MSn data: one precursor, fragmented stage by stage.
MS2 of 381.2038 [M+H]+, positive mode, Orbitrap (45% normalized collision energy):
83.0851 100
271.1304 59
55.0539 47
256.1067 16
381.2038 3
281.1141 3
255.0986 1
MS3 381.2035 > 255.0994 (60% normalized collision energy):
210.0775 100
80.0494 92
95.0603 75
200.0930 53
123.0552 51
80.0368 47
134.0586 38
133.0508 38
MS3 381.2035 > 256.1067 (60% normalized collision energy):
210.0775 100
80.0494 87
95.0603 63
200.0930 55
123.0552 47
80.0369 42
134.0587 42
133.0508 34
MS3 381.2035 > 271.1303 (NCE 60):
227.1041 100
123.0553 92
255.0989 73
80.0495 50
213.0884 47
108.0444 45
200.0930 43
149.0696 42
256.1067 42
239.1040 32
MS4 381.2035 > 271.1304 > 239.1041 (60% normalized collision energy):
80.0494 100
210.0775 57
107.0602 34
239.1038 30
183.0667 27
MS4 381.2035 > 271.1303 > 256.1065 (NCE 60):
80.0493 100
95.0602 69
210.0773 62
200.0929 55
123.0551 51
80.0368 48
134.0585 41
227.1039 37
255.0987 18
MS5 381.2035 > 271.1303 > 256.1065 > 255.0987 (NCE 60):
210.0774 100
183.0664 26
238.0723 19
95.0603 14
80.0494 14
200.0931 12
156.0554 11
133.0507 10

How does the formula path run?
C20H25N6O2+ -(C8H14O)-> C12H11N6O+
C20H25N6O2+ -(C8H13O)-> C12H12N6O+
C20H25N6O2+ -(C7H10O)-> C13H15N6O+ -(CH4O)-> C12H11N6+
C20H25N6O2+ -(C7H10O)-> C13H15N6O+ -(CH3)-> C12H12N6O+ -(H)-> C12H11N6O+
FORMULA: C20H24N6O2
SMILES: COc1ccc(Nc2ncnc3c2cnn3C)cc1NC(=O)C1CCCCC1
